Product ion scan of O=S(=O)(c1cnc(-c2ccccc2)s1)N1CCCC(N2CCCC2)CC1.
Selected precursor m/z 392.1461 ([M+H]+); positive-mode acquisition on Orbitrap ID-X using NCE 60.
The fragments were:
masses: [160.0216,121.0107,223.9837,176.0167,56.9794,96.0808,69.0573,116.0495]
heights: [100,44,23,15,5,5,3,3]
